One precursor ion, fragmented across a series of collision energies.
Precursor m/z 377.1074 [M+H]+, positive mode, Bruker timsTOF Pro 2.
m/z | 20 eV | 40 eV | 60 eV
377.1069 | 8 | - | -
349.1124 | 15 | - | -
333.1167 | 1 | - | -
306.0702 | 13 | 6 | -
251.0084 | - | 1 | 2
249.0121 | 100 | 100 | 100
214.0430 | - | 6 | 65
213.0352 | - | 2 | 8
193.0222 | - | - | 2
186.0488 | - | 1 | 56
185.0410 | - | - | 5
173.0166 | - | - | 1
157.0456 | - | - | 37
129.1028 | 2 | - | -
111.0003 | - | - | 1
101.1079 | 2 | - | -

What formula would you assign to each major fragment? 349.1124 C18H19ClFN2O2+; 306.0702 C16H14ClFNO2+; 249.0121 C13H7ClFO2+; 157.0456 C11H6F+. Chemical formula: C19H18ClFN2O3. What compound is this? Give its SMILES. CC1C(=O)NCCCN1C(=O)c1cc(Cl)ccc1Oc1ccc(F)cc1.
